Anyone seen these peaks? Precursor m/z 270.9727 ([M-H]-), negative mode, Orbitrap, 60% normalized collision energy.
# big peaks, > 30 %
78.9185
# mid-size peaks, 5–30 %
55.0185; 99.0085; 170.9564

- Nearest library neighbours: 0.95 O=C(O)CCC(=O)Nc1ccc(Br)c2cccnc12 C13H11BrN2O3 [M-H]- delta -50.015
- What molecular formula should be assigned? C9H9BrN2O3
- Interpreted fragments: 170.9564 C5H4BrN2-; 99.0085 C4H3O3-; 78.9185 Br-
- Which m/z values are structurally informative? 78.9185 = bromide
- How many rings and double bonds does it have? 6
- Name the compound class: Organonitrogen compounds / N-arylamides
- Substructures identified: carboxylic acid; amide; pyridine; aryl bromide
- Predicted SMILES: O=C(O)CCC(=O)Nc1ccc(Br)cn1
- Name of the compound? Bikinin
